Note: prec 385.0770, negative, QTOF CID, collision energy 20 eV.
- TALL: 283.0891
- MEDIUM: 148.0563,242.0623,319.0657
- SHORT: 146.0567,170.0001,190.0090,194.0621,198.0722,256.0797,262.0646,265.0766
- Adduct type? [M+HCOO]-
- Which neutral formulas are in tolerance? C16H15ClF2N2O2 (-0.6 ppm), C18H14FN2O2P (+3.2 ppm), C22H13ClN2 (+6.1 ppm), C15H18FN2O2PS (-6.7 ppm); 104 CHNOPSFCl formulas within 10 ppm
- Which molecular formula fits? C16H15ClF2N2O2
- Annotate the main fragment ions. 319.0657 C16H13ClFN2O2-; 283.0891 C16H12FN2O2-; 170.0001 C7H5ClNO2-; 148.0563 C9H7FN-
- Candidate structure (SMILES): Cc1noc(Cl)c1CCC(=O)NC1CC1c1c(F)cccc1F
- Best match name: 3-(5-chloro-3-methyl-1,2-oxazol-4-yl)-N-[(1R,2S)-2-(2,6-difluorophenyl)cyclopropyl]propanamide
